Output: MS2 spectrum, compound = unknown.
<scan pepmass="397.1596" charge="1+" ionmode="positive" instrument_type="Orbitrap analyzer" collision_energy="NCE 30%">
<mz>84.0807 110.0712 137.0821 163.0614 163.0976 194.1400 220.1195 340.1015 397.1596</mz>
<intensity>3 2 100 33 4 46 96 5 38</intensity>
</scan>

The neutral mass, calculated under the [M+H]+ assumption, is 397.1596 - 1.0073 = 396.1523 Da.
Mass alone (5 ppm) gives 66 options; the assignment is C17H19F3N6O2, error +0.4 ppm, RDBE 10.
Annotated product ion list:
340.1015 C14H13F3N5O2+, loss of C3H7N
220.1195 C10H14N5O+, loss of C7H6F3NO
194.1400 C9H16N5+, loss of C8H4F3NO2
163.0976 C8H11N4+, loss of C9H9F3N2O2
163.0614 C7H7N4O+, loss of C10H13F3N2O
137.0821 C6H9N4+, loss of C11H11F3N2O2
84.0807 C5H10N+, loss of C12H10F3N5O2
Answer: C17H19F3N6O2, CN1CCN(c2cc(NC(=O)Nc3ccc(OC(F)(F)F)cc3)ncn2)CC1
